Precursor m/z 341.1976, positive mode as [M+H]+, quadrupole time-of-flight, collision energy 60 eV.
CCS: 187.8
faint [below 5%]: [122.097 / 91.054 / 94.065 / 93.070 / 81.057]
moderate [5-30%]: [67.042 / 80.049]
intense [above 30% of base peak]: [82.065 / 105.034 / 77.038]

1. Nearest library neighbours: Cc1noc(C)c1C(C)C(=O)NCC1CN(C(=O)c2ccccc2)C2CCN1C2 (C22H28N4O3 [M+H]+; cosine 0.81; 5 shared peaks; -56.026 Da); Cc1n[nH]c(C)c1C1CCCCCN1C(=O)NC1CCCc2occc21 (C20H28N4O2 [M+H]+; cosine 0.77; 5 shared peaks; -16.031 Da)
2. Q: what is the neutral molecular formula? C19H24N4O2
3. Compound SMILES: c1ccc(C(=O)N(C)C2CC3CCC(C2)N3Cc2nnc(C)o2)cc1
